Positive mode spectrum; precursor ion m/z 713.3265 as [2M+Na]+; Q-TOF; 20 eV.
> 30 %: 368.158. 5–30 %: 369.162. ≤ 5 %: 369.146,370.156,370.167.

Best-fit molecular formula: C18H23N3O4.
